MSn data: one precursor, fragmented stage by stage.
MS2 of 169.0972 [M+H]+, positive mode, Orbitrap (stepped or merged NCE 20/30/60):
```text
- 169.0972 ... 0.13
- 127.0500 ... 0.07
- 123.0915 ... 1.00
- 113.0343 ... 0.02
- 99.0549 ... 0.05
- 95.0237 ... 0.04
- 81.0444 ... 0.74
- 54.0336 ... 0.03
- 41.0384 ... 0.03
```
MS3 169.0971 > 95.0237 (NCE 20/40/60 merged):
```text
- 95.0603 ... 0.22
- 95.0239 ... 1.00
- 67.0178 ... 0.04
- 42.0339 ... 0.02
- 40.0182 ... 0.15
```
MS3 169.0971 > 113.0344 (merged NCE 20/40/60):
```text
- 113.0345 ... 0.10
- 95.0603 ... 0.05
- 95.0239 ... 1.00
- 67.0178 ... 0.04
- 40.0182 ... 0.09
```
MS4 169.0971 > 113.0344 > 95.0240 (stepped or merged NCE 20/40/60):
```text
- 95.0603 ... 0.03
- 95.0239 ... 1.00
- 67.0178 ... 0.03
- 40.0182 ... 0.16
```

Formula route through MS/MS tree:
C8H13N2O2+ -(C4H10O)-> C4H3N2O+
C8H13N2O2+ -(C4H8)-> C4H5N2O2+ -(H2O)-> C4H3N2O+
Question: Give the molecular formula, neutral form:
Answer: C8H12N2O2
Question: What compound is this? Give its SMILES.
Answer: CC(C)n1ccc(CC(=O)O)n1
